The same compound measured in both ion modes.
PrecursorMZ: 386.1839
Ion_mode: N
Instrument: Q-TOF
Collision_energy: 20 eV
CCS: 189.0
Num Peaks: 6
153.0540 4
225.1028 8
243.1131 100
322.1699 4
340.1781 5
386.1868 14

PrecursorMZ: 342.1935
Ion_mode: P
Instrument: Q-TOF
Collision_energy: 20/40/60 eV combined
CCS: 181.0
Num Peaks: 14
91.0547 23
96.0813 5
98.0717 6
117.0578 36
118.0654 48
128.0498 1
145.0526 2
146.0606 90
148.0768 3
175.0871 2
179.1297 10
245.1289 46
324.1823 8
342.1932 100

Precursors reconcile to 341.1857 from 386.1839 as [M+HCOO]-; 341.1862 from 342.1935 as [M+H]+.
{"formula": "C18H23N5O2", "fragments": "from the [M+HCOO]- precursor, 340.1781 C18H22N5O2-, 322.1699 C18H20N5O-, 243.1131 C14H15N2O2-, 225.1028 C14H13N2O-", "smiles": "c1cnc(C2CC2)c(C(=O)N2CCCC(O)(Cc3nncn3C)C2)c1"}
